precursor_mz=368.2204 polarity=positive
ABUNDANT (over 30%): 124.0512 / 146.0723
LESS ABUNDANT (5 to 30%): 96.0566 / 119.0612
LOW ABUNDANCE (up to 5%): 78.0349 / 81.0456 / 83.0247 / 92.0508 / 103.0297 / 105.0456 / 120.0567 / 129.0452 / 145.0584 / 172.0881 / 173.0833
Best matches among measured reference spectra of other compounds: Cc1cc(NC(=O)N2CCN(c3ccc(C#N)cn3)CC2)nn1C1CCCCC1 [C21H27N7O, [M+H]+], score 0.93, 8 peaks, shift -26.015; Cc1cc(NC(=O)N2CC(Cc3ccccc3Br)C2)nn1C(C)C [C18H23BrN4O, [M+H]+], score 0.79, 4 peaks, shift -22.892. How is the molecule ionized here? [M+H]+. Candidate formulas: C16H34NO6P (+2.0 ppm), C18H30ClN5O (-2.1 ppm), C19H25N7O (+2.9 ppm), C16H29N7OS (-6.3 ppm); 35 CHNOPSFCl formulas within 10 ppm. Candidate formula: C19H25N7O. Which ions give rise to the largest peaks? 146.0723 C8H8N3+, 124.0512 C5H6N3O+, 119.0612 C7H7N2+, 105.0456 C6H5N2+, 96.0566 C4H6N3+. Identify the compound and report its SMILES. CCC(C)n1nc(NC(=O)N2CCN(c3ncccc3C#N)CC2)cc1C. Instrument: Bruker timsTOF Pro 2. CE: 60 eV. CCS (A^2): 194.7.
